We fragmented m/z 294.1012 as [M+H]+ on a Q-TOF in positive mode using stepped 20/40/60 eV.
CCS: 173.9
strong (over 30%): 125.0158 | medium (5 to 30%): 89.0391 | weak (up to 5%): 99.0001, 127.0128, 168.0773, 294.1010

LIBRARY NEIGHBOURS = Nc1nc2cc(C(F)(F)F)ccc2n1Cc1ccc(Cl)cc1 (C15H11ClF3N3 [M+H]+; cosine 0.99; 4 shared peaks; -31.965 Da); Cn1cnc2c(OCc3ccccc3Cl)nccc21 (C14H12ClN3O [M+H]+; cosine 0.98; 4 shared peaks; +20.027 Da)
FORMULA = C14H16ClN3O2
PRECURSOR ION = C14H17ClN3O2+
FRAGMENTS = 125.0158 C7H6Cl+; 89.0391 C7H5+
DIAGNOSTIC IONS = 125.0158 = chlorobenzyl
GROUPS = lactam, tertiary amine, benzene ring, piperazine, aryl chloride
SMILES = C1C2CNC(=O)C(=O)N2CCN1Cc1ccc(Cl)cc1
